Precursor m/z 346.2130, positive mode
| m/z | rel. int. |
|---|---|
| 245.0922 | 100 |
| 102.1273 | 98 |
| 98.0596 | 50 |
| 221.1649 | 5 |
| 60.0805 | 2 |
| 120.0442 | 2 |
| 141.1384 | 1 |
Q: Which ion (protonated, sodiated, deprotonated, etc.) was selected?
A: [M+H]+
Q: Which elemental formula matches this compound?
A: C19H27N3O3
Q: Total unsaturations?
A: 8
Q: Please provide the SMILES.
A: CCCN(C(=O)c1ccccc1NC(=O)C1CCCC(=O)N1)C(C)C
Q: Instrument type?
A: Orbitrap ID-X
Q: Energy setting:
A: 20% (normalized)
